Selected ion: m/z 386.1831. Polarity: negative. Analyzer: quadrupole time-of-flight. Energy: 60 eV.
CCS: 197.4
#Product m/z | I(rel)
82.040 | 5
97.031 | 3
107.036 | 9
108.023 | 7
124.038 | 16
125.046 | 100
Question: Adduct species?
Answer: [M+HCOO]-
Question: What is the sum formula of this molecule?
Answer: C18H23N5O2
Question: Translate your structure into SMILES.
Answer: NC(=O)c1ncn(C2CCN(C(=O)c3ccccc3CC)CC2)c1N
